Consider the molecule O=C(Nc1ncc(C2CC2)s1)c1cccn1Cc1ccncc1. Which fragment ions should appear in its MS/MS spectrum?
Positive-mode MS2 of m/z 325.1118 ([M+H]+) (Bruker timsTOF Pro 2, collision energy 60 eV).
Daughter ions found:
peak 92.050 100
peak 103.055 7
peak 117.058 9
peak 129.058 7
peak 130.066 54
peak 140.050 7
peak 142.053 9
peak 155.061 18
peak 156.069 53
peak 157.076 36
peak 158.061 9
peak 167.062 4
peak 168.069 13
peak 183.056 8
peak 184.064 66
peak 185.071 45
